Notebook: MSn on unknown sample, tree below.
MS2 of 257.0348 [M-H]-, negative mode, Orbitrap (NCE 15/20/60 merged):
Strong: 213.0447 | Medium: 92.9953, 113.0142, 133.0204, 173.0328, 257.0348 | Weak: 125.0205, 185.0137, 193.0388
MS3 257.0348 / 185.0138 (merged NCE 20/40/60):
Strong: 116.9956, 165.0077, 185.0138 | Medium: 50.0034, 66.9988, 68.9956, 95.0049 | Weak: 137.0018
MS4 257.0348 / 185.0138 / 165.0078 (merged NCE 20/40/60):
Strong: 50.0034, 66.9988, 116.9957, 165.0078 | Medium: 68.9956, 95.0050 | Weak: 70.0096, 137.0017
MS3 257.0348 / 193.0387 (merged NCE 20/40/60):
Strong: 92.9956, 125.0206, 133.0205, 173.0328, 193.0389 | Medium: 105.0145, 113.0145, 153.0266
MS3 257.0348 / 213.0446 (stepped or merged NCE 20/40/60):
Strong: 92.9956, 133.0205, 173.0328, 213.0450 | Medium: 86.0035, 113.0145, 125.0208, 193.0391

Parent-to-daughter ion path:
C8H6F5N2O2-, minus C3H4O2 gives C5H2F5N2-, minus FH gives C5HF4N2-
C8H6F5N2O2-, minus CHFO2 gives C7H5F4N2-
C8H6F5N2O2-, minus CO2 gives C7H6F5N2-
1. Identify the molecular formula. C8H7F5N2O2
2. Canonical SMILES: CCn1nc(C(F)(F)F)c(C(=O)O)c1C(F)F
